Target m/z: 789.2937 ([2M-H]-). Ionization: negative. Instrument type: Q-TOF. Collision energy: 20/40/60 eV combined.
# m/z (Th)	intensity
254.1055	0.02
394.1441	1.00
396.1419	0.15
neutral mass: 395.1513
formula: C21H22ClN5O
smiles: CC(c1ccccc1Cl)N1CCN(C(=O)c2ccc(-c3ncn[nH]3)cc2)CC1
